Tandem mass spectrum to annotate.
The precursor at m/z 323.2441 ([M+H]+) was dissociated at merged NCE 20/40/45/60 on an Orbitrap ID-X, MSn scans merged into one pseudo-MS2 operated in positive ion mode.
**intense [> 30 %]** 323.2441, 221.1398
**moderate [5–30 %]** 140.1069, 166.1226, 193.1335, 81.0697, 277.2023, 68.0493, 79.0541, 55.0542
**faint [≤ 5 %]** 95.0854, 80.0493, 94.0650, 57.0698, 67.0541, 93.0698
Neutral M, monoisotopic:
322.2369
Which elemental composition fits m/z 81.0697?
C6H9+
Do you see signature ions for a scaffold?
57.0698 = butyl cation
Give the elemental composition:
C17H30N4O2
Present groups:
pyrrolidine
Molecular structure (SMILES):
CCOCc1nnc(N2CCC(C3CCOC3)C2)n1CC(C)C
